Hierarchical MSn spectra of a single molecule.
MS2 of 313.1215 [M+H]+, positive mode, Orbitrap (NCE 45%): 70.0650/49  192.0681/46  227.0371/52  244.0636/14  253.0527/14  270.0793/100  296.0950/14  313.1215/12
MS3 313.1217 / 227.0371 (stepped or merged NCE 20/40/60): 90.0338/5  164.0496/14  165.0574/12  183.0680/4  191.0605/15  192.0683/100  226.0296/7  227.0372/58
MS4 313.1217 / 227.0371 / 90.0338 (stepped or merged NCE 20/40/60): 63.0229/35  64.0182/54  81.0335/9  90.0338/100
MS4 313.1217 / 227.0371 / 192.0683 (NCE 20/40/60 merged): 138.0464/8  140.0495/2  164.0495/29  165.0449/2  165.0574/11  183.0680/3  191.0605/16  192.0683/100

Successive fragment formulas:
C17H18ClN4+, minus C4H10N2 gives C13H8ClN2+, minus C7H4ClN gives C6H4N+
C17H18ClN4+, minus C4H10N2 gives C13H8ClN2+, minus Cl gives C13H8N2+
Anyone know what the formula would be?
C17H17ClN4
Output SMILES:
Clc1ccc2c(c1)N=C(N1CCNCC1)c1ccccc1N2
Compound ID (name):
N-Desmethylclozapine
